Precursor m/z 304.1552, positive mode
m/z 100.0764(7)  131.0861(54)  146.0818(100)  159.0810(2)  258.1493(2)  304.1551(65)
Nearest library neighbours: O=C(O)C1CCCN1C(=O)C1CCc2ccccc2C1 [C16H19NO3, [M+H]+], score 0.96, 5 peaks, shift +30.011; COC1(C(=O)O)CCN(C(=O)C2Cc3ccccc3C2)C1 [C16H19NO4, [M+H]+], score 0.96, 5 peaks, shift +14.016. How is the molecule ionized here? [M+H]+. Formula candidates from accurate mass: C14H22FNO5 (-0.9 ppm), C9H23ClFN5O3 (+1.9 ppm), C17H21NO4 (+2.9 ppm), C10H18FN7O3 (+7.9 ppm), C8H20F3N7S (+8.7 ppm); 23 CHNOPSFCl formulas within 10 ppm. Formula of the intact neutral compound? C17H21NO4. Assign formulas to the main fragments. 146.0818 C6H12NO3+, 131.0861 C10H11+, 100.0764 C5H10NO+. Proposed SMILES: COC1(C(=O)O)CCN(C(=O)C2CCc3ccccc3C2)C1. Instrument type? Bruker timsTOF Pro 2. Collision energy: 20 eV. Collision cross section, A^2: 171.0.
